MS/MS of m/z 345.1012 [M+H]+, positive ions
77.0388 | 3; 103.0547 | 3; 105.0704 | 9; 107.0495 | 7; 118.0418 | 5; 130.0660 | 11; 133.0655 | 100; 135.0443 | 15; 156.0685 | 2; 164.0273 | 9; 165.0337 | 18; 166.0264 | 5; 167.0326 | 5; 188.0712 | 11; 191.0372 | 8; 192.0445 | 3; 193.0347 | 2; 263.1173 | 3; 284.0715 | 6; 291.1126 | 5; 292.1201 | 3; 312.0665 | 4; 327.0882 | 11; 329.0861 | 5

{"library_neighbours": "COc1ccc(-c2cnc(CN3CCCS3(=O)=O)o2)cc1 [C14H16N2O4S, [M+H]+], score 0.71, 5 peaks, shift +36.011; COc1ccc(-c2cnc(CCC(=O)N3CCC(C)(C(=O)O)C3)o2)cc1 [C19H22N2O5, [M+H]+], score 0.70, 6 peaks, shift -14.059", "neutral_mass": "344.0928", "formula": "C18H17ClN2O3", "fragments": "327.0882 C18H16ClN2O2+, 191.0372 C10H8ClN2+, 188.0712 C11H10NO2+, 130.0660 C9H8N+, 107.0495 C7H7O+", "smiles": "COc1cccc(-c2cnc(CNc3cc(CO)ccc3Cl)o2)c1", "name": "[4-chloro-3-({[5-(3-methoxyphenyl)-1,3-oxazol-2-yl]methyl}amino)phenyl]methanol", "instrument": "Bruker timsTOF Pro 2", "collision_energy": "40 eV", "ccs": "184.2"}
